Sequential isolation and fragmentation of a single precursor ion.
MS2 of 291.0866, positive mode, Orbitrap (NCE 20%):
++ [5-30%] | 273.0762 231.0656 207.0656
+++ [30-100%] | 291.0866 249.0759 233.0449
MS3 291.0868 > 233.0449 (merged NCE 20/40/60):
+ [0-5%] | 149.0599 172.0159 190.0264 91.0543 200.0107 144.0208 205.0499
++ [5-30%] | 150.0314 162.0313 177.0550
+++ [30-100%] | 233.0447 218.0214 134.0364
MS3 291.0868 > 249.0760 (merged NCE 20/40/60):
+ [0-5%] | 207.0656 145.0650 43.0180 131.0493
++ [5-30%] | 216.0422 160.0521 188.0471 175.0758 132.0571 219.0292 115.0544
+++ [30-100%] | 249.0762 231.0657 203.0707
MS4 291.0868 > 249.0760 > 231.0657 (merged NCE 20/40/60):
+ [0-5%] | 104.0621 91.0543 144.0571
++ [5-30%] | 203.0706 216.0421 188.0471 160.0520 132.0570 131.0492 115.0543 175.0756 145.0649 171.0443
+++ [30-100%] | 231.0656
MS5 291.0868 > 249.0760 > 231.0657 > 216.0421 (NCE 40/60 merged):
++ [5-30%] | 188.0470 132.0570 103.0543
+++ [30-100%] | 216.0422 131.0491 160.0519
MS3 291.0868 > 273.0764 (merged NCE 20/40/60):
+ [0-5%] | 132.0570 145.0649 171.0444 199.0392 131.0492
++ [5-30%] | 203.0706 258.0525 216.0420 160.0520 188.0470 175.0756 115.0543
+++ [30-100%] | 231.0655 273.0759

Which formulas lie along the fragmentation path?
C15H15O6+ -(C3H6O)-> C12H9O5+
C15H15O6+ -(C2H2O)-> C13H13O5+ -(H2O)-> C13H11O4+ -(CH3)-> C12H8O4+
C15H15O6+ -(H2O)-> C15H13O5+
ADDUCT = [M+H]+
FORMULA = C15H14O6
SMILES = COc1cc(O)cc2cc3c(c(O)c12)C(=O)CC(C)(O)O3
NAME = O8-Demethylfonsecin B
MAIN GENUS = Aspergillus
